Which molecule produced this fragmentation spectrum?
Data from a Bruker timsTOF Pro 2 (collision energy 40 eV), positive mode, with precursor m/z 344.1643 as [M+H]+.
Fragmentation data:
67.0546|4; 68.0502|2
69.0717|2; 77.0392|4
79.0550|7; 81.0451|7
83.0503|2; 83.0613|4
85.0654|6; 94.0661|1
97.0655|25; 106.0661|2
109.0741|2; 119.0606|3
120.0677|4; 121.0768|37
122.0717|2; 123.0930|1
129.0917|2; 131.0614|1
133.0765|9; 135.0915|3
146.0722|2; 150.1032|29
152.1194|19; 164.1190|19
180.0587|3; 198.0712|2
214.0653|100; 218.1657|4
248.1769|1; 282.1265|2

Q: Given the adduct [M+H]+, what is the neutral mass? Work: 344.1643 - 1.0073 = 343.1570 Da.
Mass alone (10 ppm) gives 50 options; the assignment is C15H25N3O4S, error +1.3 ppm, RDBE 5.
Given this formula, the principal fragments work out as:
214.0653 C8H12N3O2S+, loss of C7H14O2
152.1194 C8H14N3+, loss of C7H12O4S
150.1032 C8H12N3+, loss of C7H14O4S
121.0768 C7H9N2+, loss of C8H17NO4S
97.0655 C6H9O+, loss of C9H17N3O3S
Solution: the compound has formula C15H25N3O4S and SMILES COC(CS(=O)(=O)N1CCCC(c2ccn[nH]2)C1)C1CCOC1.
